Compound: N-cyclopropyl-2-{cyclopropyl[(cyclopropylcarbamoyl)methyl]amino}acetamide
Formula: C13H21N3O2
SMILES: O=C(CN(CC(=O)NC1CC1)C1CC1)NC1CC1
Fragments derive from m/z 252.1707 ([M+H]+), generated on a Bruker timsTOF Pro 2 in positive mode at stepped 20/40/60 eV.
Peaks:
ProductMz         RelativeIntensity label
98.0969           999               C6H12N+
70.0655           884               C4H8N+
167.1184          848               C9H15N2O+
127.0871          706               C6H11N2O+
82.0653           153               C5H8N+
252.1707          120               C13H22N3O2+
96.0812           57                C6H10N+
110.0967          46
110.0605          38                C6H8NO+
68.0500           33                C4H6N+
99.0925           30                C5H11N2+
CCS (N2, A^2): 163.5
